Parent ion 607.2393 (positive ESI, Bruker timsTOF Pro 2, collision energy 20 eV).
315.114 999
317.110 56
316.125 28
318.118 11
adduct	[2M+Na]+
formula	C15H20N2O2S
